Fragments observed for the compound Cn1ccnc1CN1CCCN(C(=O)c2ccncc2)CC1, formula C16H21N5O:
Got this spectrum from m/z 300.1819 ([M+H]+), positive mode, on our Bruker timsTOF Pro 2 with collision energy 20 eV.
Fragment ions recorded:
300.1821   100 / 95.0609   98 / 218.1290   25 / 175.0868   11
